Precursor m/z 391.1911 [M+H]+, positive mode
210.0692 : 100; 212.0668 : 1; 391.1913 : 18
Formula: C20H27ClN4O2
Smiles: OC1CC(Cn2cccn2)CC1NCc1c(Cl)cccc1N1CCOCC1
Instrument: Bruker timsTOF Pro 2
Collision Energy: 20 eV
Ccs: 185.0
